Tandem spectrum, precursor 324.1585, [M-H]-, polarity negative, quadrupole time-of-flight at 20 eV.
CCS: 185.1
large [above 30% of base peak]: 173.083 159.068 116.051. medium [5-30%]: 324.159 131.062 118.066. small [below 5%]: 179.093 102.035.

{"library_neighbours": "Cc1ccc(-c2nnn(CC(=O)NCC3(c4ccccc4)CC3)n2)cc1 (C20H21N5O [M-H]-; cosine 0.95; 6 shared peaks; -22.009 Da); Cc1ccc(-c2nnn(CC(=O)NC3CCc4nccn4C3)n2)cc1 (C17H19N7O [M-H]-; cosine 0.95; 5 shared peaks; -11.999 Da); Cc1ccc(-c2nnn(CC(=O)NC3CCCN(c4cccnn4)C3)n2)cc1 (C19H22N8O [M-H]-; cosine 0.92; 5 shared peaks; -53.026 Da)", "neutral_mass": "325.1651", "formula": "C16H19N7O", "fragments": "173.083 C9H9N4-, 159.068 C8H7N4-", "groups": "amide; benzene ring; pyrazole", "smiles": "Cc1ccccc1-c1nnn(CC(=O)Nc2c(C)nn(C)c2C)n1"}
